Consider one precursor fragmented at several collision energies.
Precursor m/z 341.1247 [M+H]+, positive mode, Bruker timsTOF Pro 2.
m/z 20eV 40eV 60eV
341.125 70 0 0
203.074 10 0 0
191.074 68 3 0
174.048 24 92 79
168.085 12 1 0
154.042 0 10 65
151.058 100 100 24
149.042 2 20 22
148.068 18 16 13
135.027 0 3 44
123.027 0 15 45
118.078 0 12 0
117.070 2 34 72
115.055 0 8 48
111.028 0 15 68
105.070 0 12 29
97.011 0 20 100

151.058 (C9H11S+) rules the low-energy spectrum, and 97.011 (C5H5S+) rules the high-energy one.
Q: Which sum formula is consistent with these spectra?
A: C15H18F2N4OS
Q: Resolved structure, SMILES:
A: CCC1c2ccsc2CCN1C(=O)Nc1ccn(CC(F)F)n1
